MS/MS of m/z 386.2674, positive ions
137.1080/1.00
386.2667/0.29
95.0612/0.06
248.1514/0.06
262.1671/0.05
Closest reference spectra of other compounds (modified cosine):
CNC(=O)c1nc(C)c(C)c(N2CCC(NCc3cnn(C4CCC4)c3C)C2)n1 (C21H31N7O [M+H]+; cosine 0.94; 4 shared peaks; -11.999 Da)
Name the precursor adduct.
[M+H]+
Which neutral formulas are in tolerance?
C22H34F3NO (+2.3 ppm), C20H31N7O (+2.9 ppm), C22H37F2NS (-3.5 ppm), C24H35NO3 (-4.1 ppm), C19H38F3NOS (-6.5 ppm); 26 CHNOPSFCl formulas within 10 ppm
Elemental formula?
C20H31N7O
Assign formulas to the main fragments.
262.1671 C13H20N5O+, 248.1514 C12H18N5O+, 137.1080 C8H13N2+, 95.0612 C5H7N2+
Predicted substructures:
amide; secondary amine; pyrrolidine; pyrazole; pyrimidine
Candidate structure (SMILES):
n1c(C(=O)NC)nc(N2CCC(NCc3cn(C(C)C)nc3C)C2)c(C)c1C
Which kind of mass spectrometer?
Bruker timsTOF Pro 2
Energy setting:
20 eV
Collision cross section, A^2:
200.5
